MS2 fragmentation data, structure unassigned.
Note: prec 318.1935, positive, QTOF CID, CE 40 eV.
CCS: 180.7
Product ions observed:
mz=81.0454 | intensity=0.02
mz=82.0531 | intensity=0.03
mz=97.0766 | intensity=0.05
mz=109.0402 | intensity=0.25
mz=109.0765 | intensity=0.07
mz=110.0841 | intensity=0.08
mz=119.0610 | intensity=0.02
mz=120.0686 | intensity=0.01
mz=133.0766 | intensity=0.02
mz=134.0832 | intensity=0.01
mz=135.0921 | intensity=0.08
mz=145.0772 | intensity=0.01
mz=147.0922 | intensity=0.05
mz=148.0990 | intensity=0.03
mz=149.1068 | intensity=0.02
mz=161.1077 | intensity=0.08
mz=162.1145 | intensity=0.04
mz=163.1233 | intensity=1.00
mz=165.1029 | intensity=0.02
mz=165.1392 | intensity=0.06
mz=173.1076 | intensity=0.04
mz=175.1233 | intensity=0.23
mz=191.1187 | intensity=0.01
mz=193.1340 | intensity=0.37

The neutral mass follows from [M+H]+ as 318.1935 - 1.0073 = 317.1862 Da.
10 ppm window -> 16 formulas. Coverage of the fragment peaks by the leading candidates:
C13H24FN5O3 -0.3 ppm, 78%
C14H28N3O3P -1.9 ppm, 79%
C16H23N5O2 +3.3 ppm, 95%
C11H24ClN9 +6.0 ppm, 78%
Formula C16H23N5O2 matches the most product ion signal (+3.3 ppm, 8 rings plus double bonds).
Fragment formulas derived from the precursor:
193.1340 C11H17N2O+, loss of C5H7N3O
175.1233 C11H15N2+, loss of C5H9N3O2
163.1233 C10H15N2+, loss of C6H9N3O2
135.0921 C8H11N2+, loss of C8H13N3O2
109.0402 C5H5N2O+, loss of C11H19N3O
Each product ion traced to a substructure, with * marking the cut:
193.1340 *C(c1nccn1CC)C1CCOCC1
109.0402 *C(=O)c1cn[nH]c1C
Compound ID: N-[(1-ethyl-1H-imidazol-2-yl)(oxan-4-yl)methyl]-5-methyl-1H-pyrazole-4-carboxamide; molecular formula C16H23N5O2; SMILES n1(CC)ccnc1C(NC(=O)c1cn[nH]c1C)C1CCOCC1
